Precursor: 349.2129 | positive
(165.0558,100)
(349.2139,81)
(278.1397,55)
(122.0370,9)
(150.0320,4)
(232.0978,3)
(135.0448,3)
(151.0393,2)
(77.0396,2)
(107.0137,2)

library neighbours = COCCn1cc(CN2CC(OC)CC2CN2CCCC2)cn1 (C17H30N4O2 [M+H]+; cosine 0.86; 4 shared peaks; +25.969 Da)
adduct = [M+H]+
candidate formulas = C19H28N2O4 (+2.1 ppm), C14H29ClN6O2 (+4.5 ppm), C15H30FN4O2P (-9.8 ppm); 31 CHNOPSFCl formulas within 10 ppm
formula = C19H28N2O4
fragments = 278.1397 C15H20NO4+; 232.0978 C13H14NO3+; 165.0558 C9H9O3+; 122.0370 C7H6O2+
neutral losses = C4H9N (pyrrolidine) to 278.1397
diagnostic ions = 135.0448 = methylenedioxybenzyl or methoxybenzoyl, 77.0396 = phenyl
smiles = C1CCCN1CC1CC(OC)CN1C(=O)c1ccc(OC)cc1OC
name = (2S,4S)-1-(2,4-dimethoxybenzoyl)-4-methoxy-2-[(pyrrolidin-1-yl)methyl]pyrrolidine
instrument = Bruker timsTOF Pro 2
collision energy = 20/40/60 eV combined
ccs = 184.8
